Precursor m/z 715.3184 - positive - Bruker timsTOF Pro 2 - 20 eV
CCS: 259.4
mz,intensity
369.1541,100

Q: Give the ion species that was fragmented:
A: [2M+Na]+
Q: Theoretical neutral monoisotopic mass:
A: 346.1641
Q: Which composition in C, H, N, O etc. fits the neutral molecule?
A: C17H22N4O4
Q: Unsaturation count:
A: 9
